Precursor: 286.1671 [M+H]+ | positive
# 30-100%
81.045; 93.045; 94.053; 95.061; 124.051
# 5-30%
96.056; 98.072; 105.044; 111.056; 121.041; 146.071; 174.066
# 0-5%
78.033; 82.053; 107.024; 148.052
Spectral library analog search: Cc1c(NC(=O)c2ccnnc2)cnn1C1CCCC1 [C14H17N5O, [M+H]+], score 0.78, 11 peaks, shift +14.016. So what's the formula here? C15H19N5O. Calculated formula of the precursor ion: C15H20N5O+. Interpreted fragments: 124.051 C5H6N3O+; 121.041 C6H5N2O+; 98.072 C4H8N3+; 96.056 C4H6N3+; 95.061 C5H7N2+; 94.053 C5H6N2+; 93.045 C5H5N2+; 81.045 C4H5N2+. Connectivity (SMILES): Cc1nnccc1C(=O)Nc1cnn(C2CCCC2)c1C. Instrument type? Bruker timsTOF Pro 2. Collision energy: 60 eV. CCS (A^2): 171.8.
